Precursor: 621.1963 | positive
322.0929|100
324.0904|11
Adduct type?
[2M+Na]+
Anyone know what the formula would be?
C13H18ClN3O3
Instrument:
Bruker timsTOF Pro 2
Which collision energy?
20 eV
CCS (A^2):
229.5
